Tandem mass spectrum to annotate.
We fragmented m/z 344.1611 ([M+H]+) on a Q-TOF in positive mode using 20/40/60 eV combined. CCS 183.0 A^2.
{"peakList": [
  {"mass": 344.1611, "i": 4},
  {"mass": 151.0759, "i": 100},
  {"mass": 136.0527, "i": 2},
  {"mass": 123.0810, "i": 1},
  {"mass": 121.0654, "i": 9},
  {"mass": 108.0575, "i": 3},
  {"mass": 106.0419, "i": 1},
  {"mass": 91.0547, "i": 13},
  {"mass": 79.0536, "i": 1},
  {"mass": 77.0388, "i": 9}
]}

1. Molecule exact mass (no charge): 343.1532
2. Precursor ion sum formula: C18H22N3O4+
3. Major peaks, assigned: 151.0759 C9H11O2+, 91.0547 C7H7+, 77.0388 C6H5+
4. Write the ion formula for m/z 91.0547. C7H7+
5. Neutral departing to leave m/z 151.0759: C9H11N3O2
6. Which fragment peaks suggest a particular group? 91.0547 = benzyl/tropylium; 77.0388 = phenyl
7. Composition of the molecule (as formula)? C18H21N3O4
8. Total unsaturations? 10
9. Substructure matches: amide, methoxy, benzene ring, pyrimidine
10. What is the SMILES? COc1cc(CN(C)C(=O)c2cc(=O)[nH]c(C3CC3)n2)cc(OC)c1
